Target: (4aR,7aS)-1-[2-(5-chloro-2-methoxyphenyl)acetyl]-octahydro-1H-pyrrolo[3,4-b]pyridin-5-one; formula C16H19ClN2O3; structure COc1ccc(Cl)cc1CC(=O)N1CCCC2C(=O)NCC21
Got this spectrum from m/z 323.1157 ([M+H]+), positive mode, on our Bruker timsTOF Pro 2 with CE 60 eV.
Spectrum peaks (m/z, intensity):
125.016 100 / 89.039 21
99.000 11 / 124.076 10
155.026 6 / 91.055 5
96.081 5 / 141.103 5
127.032 4 / 96.045 2
